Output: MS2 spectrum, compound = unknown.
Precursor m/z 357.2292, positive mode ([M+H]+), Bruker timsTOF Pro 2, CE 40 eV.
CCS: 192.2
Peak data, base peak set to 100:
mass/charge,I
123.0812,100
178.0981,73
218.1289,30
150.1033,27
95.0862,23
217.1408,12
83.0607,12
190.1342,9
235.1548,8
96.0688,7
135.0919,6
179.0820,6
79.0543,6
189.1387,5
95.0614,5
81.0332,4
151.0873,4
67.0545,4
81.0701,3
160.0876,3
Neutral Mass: 356.2212
Precursor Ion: C20H29N4O2+
Fragments: 235.1548 C12H19N4O+; 218.1289 C12H16N3O+; 190.1342 C11H16N3+; 178.0981 C9H12N3O+; 150.1033 C8H12N3+; 123.0812 C8H11O+; 95.0862 C7H11+; 83.0607 C4H7N2+
Formula: C20H28N4O2
Rdbe: 9
Groups: amide, lactam, imidazole
Smiles: Cn1ccnc1C1C(NC(=O)C=C2CCCCC2)CCC(=O)N1C1CC1
